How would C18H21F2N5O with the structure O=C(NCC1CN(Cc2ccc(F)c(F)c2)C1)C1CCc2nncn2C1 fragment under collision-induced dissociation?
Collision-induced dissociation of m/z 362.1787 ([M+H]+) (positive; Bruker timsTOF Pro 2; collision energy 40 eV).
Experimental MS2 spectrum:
- abundant (over 30%): 127.0359
- less abundant (5 to 30%): 156.0624 179.0933 150.0666 182.0779
- low abundance (up to 5%): 207.1243 122.0717 138.0666 362.1786
CCS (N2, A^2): 179.0
